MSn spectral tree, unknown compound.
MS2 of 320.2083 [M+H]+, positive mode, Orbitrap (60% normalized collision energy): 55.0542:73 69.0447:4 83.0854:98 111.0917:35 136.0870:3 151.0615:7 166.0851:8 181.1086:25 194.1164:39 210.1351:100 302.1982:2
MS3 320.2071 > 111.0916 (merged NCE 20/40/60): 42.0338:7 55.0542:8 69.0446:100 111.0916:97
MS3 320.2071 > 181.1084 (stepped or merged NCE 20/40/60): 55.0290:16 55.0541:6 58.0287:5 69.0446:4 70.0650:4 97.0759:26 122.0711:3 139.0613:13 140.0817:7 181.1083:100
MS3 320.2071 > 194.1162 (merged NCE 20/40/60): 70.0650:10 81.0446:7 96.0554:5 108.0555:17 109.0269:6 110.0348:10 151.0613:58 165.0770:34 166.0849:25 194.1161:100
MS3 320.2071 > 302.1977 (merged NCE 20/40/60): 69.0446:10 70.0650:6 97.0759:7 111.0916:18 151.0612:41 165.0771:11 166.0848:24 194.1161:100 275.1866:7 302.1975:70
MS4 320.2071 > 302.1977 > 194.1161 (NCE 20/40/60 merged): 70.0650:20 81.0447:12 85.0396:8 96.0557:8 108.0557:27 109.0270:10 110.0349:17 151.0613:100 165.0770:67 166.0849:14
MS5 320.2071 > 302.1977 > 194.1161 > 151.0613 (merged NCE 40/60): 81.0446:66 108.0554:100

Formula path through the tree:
C16H26N5O2+ -(C8H13NO)-> C8H13N4O+
C16H26N5O2+ -(C7H12NO)-> C9H14N4O+
C16H26N5O2+ -(H2O)-> C16H24N5O+ -(C7H10N)-> C9H14N4O+ -(C3H7)-> C6H7N4O+
1. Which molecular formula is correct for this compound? C16H25N5O2
2. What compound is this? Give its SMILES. COc1nc(CNC(=O)C2CCCCC2)nc(N2CCCC2)n1
